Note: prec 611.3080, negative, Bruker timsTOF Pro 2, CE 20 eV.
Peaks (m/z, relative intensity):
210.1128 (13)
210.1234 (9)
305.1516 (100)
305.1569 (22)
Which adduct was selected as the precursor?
[2M-H]-
Calculate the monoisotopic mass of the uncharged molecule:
306.1580
Which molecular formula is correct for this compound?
C16H22N2O4
Which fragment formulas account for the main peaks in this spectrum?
305.1516 C16H21N2O4-, 210.1128 C11H16NO3-
Structure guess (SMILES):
O=C(O)CCC1CCCCN1C(=O)CCn1ccccc1=O
